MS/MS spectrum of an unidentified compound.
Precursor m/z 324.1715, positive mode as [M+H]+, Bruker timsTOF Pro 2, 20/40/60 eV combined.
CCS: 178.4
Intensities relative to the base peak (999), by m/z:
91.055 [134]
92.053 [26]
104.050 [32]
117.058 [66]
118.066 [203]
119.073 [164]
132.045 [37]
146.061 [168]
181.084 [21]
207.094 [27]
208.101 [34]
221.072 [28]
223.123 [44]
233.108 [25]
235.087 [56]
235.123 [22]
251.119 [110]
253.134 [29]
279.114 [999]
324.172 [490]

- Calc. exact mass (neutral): 323.1634
- What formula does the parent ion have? C19H22N3O2+
- Fragmentation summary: 279.114 C17H15N2O2+; 146.061 C9H8NO+; 119.073 C8H9N+; 118.066 C8H8N+; 91.055 C7H7+
- Composition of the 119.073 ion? C8H9N+
- What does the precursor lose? C2H7N (dimethylamine or ethylamine) to 279.114
- Provide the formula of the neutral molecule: C19H21N3O2
- Unsaturation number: 11
- Can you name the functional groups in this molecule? amide, benzene ring, pyridine
- SMILES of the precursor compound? CCNC(=O)c1ccc(C)c(NC(=O)c2ccnc(C3CC3)c2)c1
